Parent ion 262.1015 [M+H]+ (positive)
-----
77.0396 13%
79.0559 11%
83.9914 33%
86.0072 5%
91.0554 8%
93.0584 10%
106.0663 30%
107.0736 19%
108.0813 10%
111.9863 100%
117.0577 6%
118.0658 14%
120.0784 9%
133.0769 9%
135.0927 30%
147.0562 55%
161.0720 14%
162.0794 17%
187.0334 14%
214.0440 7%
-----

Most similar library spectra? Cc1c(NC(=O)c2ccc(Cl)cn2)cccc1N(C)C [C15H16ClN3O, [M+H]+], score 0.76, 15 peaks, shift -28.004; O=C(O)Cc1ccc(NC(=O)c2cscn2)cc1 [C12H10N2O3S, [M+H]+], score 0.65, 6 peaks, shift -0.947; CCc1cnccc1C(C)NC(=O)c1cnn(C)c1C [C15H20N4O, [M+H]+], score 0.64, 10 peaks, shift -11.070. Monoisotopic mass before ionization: 261.0936. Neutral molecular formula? C13H15N3OS. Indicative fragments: 77.0396 = phenyl. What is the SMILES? Cc1c(NC(=O)c2cscn2)cccc1N(C)C. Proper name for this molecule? N-[3-(dimethylamino)-2-methylphenyl]-1,3-thiazole-4-carboxamide. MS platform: Bruker timsTOF Pro 2. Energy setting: 60 eV. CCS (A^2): 163.3.
